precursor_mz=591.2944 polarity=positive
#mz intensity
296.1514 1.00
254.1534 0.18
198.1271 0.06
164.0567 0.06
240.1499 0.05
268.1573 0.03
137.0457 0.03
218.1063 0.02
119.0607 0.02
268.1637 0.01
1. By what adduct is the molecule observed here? [2M+H]+
2. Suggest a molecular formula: C16H17N5O
3. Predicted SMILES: O=c1[nH]nc2ccc(N3CCC(c4ccccc4)CC3)nn12
4. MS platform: Bruker timsTOF Pro 2
5. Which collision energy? 60 eV
6. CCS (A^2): 235.0
